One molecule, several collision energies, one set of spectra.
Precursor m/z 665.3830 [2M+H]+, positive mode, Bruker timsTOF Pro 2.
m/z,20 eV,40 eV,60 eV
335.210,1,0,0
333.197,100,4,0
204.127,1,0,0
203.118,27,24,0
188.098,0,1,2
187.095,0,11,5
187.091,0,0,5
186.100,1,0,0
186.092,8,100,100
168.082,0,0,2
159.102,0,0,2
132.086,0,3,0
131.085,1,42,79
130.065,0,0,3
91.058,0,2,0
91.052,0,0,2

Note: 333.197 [C22H25N2O+] is the top peak at low CE, replaced by 186.092 [C12H12NO+] once the energy is high.
{"fragments": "333.197 C22H25N2O+, 203.118 C12H15N2O+, 186.092 C12H12NO+, 131.085 C10H11+", "formula": "C22H24N2O", "smiles": "O=C(CCCc1c[nH]c2ccccc12)NC1CCCc2ccccc21"}
